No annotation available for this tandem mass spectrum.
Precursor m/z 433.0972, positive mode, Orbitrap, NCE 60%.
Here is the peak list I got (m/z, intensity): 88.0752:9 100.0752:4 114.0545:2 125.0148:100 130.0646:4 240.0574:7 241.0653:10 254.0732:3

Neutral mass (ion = [M+H]+): 433.0972 - 1.0073 = 432.0899 Da.
formula_candidates=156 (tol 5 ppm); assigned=C21H21ClN2O4S; error=-2.6 ppm; rdbe=12
The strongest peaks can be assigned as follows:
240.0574 C15H11ClN+, loss of C6H11NO4S
130.0646 C9H8N+, loss of C12H14ClNO4S
125.0148 C7H6Cl+, loss of C14H16N2O4S; chlorobenzyl
100.0752 C5H10NO+, loss of C16H12ClNO3S; methylene-morpholinium
88.0752 C4H10NO+, loss of C17H12ClNO3S
Annotation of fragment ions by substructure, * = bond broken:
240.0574 *c1cn(Cc2ccc(Cl)cc2)c2ccccc12
130.0646 *Cn1cc(*)c2ccccc21
125.0148 *Cc1ccc(Cl)cc1
88.0752 *N1CCOCC1
Taken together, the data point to O=C(CS(=O)(=O)c1cn(Cc2ccc(Cl)cc2)c2ccccc12)N1CCOCC1 (C21H21ClN2O4S).
